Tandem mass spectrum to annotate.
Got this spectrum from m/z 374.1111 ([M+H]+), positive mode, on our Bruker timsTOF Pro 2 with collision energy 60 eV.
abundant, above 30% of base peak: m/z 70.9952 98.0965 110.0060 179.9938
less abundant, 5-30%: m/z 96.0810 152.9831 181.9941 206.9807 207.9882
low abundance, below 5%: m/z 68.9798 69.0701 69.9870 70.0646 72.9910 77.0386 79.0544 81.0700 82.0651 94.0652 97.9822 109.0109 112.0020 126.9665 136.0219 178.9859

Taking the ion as [M+H]+, the neutral mass is 374.1111 - 1.0073 = 373.1038 Da.
Entry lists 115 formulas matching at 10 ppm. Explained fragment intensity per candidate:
C14H20FN5O2S2 -1.1 ppm, 99%
C11H18F3N5O4S +1.8 ppm, 99%
C17H19N5OS2 +1.9 ppm, 99%
C15H24N3O2PS2 -2.5 ppm, 99%
Candidate C17H19N5OS2 preferred (+1.9 ppm, RDBE 11); candidates such as C14H20FN5O2S2 achieve the same coverage only with more heteroatom kinds.
Explained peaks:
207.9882 C9H6NOS2+, loss of C8H14N4
179.9938 C8H6NS2+, loss of C9H14N4O
178.9859 C8H5NS2+, loss of C9H15N4O
110.0060 C5H4NS+, loss of C12H16N4OS
98.0965 C6H12N+, loss of C11H8N4OS2
96.0810 C6H10N+, loss of C11H10N4OS2
79.0544 C6H7+, loss of C11H13N5OS2
Fragmentation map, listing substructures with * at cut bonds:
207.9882 *C(=O)Cc1csc(-c2cccs2)n1
179.9938 *Cc1csc(-c2cccs2)n1
178.9859 *Cc1csc(-c2cccs2)n1
98.0965 *CC1CCN(*)CC1
With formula C17H19N5OS2, the structure that explains the spectrum is O=C(Cc1csc(-c2cccs2)n1)N1CCC(Cn2ccnn2)CC1.
